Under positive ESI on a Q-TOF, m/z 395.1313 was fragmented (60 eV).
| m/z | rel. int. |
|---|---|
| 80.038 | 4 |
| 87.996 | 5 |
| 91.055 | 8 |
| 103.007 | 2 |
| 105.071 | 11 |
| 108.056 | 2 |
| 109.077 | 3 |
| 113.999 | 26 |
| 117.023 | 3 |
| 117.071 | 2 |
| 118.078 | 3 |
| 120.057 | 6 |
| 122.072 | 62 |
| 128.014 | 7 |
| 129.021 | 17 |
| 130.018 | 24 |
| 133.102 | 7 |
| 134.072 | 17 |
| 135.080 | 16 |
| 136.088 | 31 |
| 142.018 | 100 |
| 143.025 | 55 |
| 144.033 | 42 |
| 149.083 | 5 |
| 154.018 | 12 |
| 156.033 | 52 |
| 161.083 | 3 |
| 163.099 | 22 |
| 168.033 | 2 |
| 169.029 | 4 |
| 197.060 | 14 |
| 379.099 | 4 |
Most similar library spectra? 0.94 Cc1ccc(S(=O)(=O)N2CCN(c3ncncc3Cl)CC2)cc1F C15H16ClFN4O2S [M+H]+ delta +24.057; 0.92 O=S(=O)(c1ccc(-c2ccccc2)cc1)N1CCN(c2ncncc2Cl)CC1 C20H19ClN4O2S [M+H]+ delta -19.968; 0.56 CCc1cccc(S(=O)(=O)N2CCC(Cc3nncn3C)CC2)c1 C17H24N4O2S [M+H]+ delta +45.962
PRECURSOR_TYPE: [M+H]+
Which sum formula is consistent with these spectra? C18H23ClN4O2S
MS2 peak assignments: 379.099 C17H20ClN4O2S+, 156.033 C6H7ClN3+, 154.018 C6H5ClN3+, 144.033 C5H7ClN3+, 142.018 C5H5ClN3+, 133.102 C10H13+, 130.018 C4H5ClN3+, 113.999 C4H4NOS+
Proposed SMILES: CC(C)(C)c1ccc(S(=O)(=O)N2CCN(c3ncncc3Cl)CC2)cc1
Any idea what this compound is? 4-[4-(4-tert-butylbenzenesulfonyl)piperazin-1-yl]-5-chloropyrimidine
